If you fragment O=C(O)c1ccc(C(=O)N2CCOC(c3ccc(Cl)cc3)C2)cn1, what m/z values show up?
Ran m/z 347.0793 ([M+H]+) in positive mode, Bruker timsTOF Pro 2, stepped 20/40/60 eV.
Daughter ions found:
70.030[5%] (C3H4NO+) / 72.046[6%] (C3H6NO+) / 162.011[6%] (C9H5ClN+) / 224.048[97%] (C11H11ClNO2+) / 301.074[100%] (C16H14ClN2O2+) / 319.085[14%] (C16H16ClN2O3+) / 329.069[68%] (C17H14ClN2O3+) / 347.080[94%] (C17H16ClN2O4+)
CCS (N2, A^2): 178.9
